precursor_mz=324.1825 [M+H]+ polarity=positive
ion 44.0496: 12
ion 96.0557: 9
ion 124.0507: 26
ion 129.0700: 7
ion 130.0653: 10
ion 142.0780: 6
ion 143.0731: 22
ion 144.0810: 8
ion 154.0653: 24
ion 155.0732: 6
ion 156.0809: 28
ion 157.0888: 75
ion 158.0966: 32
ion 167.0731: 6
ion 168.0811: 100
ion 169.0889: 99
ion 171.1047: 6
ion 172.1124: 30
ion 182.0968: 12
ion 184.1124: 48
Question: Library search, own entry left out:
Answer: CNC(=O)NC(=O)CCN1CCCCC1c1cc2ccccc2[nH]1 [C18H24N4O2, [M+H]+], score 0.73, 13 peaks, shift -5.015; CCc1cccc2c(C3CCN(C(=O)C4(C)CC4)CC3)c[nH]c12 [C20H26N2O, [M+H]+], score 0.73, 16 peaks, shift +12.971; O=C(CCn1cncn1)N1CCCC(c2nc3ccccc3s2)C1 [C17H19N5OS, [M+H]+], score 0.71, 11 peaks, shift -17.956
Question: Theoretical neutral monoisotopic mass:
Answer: 323.1746
Question: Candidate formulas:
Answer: C15H22FN5O2 (-1.6 ppm), C18H21N5O (+1.9 ppm), C10H22F5N5O (+2.4 ppm), C14H26FNO6 (+2.5 ppm), C16H26N3O2P (-3.2 ppm); 11 CHNOPSFCl formulas within 5 ppm
Question: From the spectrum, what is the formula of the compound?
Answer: C18H21N5O
Question: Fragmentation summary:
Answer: 184.1124 C13H14N+, 169.0889 C12H11N+, 168.0811 C12H10N+, 158.0966 C11H12N+, 157.0888 C11H11N+
Question: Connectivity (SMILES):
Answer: CC1=Nc2ccccc2C12CCN(C(=O)Nc1cnn(C)c1)CC2
Question: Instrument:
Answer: Orbitrap ID-X
Question: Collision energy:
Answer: NCE 60
